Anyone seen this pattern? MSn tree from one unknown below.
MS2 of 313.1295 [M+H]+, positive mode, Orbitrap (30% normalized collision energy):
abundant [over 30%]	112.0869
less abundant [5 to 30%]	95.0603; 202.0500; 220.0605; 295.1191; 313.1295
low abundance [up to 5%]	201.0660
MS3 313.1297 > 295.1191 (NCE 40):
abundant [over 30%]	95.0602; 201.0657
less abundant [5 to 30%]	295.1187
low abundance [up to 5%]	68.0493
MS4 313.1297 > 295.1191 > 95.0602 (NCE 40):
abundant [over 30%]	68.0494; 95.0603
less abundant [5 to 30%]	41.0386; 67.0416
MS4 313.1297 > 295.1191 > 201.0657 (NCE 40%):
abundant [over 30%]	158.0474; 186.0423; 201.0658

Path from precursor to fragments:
C16H17N4O3+ -(H2O)-> C16H15N4O2+ -(C11H8N2O2)-> C5H7N2+
C16H17N4O3+ -(H2O)-> C16H15N4O2+ -(C5H6N2)-> C11H9N2O2+
Question: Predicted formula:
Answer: C16H16N4O3
Question: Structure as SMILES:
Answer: COc1ccc2c(=O)c(C(=O)NCCc3cnc[nH]3)c[nH]c2c1
